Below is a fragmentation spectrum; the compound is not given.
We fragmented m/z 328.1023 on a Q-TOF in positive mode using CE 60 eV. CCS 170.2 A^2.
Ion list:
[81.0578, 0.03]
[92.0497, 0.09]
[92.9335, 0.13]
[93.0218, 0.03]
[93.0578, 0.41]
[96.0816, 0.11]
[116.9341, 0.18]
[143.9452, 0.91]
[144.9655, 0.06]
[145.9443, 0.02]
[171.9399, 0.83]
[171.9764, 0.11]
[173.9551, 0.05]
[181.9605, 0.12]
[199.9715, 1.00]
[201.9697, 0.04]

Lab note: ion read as [M+H]+, so M = 328.1023 - 1.0073 = 327.0950 Da.
Elemental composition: C14H22BrN3O, +1.2 ppm, RDBE 5.
Major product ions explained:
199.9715 C7H7BrNO+, loss of C7H16N2
181.9605 C7H5BrN+, loss of C7H18N2O
171.9764 C6H7BrN+, loss of C8H16N2O
171.9399 C5H3BrNO+, loss of C9H20N2
143.9452 C4H3BrN+, loss of C10H20N2O
96.0816 C6H10N+, loss of C8H13BrN2O
93.0578 C6H7N+, loss of C8H16BrN2O
The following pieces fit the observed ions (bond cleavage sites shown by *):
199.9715 *C(=O)c1cc(Br)cn1CC
171.9764 *c1cc(Br)cn1CC
171.9399 *C(=O)c1cc(Br)cn1*
143.9452 *c1cc(Br)cn1*
The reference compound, CCn1cc(Br)cc1C(=O)N1CCCC(CNC)C1, has the formula C14H22BrN3O.
The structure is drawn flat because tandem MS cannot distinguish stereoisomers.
